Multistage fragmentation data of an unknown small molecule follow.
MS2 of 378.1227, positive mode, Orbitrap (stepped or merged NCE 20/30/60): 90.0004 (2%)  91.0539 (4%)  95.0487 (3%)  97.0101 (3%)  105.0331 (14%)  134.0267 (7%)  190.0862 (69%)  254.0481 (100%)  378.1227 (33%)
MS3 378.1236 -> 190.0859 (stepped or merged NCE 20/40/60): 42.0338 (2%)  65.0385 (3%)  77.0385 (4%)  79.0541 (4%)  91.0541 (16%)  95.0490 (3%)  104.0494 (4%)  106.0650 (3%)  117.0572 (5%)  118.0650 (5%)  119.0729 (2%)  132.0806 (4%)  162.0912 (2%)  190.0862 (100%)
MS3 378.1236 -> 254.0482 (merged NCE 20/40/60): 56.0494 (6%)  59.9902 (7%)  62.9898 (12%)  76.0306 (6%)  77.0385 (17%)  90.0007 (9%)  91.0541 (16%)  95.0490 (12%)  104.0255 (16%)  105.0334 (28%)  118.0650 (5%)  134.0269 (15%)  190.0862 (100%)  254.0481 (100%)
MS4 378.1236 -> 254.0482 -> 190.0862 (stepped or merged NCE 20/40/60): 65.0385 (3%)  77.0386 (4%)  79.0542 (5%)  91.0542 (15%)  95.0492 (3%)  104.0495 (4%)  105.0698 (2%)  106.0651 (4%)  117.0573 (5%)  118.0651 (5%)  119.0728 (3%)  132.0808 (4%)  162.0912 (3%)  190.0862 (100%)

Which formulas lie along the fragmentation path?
C16H20N5O4S+ -(C5H8N4)-> C11H12NO4S+
{"adduct": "[M+H]+", "formula": "C16H19N5O4S", "smiles": "O=C(c1ccc(S(=O)(=O)N2CCOCC2)cc1)N1CC(n2nccn2)C1"}
